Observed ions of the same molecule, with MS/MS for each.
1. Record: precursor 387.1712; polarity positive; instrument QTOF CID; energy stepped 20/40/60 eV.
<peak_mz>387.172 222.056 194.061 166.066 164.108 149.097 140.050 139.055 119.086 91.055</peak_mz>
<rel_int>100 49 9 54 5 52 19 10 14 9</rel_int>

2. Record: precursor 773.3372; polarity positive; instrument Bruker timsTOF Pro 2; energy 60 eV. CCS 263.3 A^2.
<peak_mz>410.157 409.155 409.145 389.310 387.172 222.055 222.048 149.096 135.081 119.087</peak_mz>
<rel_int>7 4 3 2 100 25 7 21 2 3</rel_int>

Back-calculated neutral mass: 386.1639 from 387.1712 as [M+H]+; 386.1650 from 773.3372 as [2M+H]+.
Formula: C24H22N2O3
Fragments: from the [M+H]+ precursor, 222.056 C14H8NO2+; 166.066 C12H8N+; 149.097 C10H13O+; 140.050 C10H6N+; 119.086 C9H11+
Smiles: COc1cc(C)c(NC(=O)c2cccc(Oc3ccc(C#N)cc3)c2)c(C)c1C
